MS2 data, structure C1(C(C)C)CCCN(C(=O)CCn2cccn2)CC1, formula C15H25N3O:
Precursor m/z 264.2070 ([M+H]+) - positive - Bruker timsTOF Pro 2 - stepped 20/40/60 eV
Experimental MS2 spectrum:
[123.0562, 32.3%] C6H7N2O+ | [142.1596, 8.0%] C9H20N+ | [196.1705, 100.0%] C12H22NO+ | [264.2080, 18.3%] C15H26N3O+
